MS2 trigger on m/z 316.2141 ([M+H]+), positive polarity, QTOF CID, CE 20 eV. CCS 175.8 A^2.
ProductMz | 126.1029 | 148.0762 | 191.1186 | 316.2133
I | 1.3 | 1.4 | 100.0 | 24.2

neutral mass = 315.2059
formula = C17H25N5O
smiles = CCCn1c(C)nnc1CN1CCN(c2ccccc2O)CC1
